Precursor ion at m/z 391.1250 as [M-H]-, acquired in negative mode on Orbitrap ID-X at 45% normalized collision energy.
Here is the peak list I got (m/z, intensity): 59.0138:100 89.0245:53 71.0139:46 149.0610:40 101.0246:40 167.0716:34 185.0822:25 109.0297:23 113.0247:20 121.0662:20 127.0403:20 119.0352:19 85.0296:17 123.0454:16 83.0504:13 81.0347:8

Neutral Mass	392.1319
Fragments	149.0610 C9H9O2-, 101.0246 C4H5O3-, 89.0245 C3H5O3-, 71.0139 C3H3O2-, 59.0138 C2H3O2-
Diagnostic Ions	113.0247 = hexuronic-acid or hexose ring fragment; 59.0138 = acetate or sugar cross-ring ion
Formula	C16H24O11
Rdbe	5
Class	Lipids and lipid-like molecules > Prenol lipids
Np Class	Terpenoids > Monoterpenoids
Smiles	C1C(O)C2C(C(=O)O)=COC(OC3OC(CO)C(O)C(O)C3O)C2C1(C)O
Name	Shanzhiside
Reported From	Gardenia jasminoides, Barleria lupulina, Phlomoides hamosa and 4 more
